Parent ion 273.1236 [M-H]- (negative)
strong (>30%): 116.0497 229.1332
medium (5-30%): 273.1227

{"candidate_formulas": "C9H19N6O2P (+0.6 ppm), C15H18N2O3 (-3.2 ppm), C7H20ClFN6O2 (-4.2 ppm); 10 CHNOPSFCl formulas within 5 ppm", "formula": "C15H18N2O3", "precursor_ion": "C15H17N2O3-", "fragments": "229.1332 C14H17N2O-, 116.0497 C8H6N-", "smiles": "CCCCC(NC(=O)c1cc2ccccc2[nH]1)C(=O)O", "instrument": "Orbitrap ID-X", "collision_energy": "NCE 20/30/60 merged"}
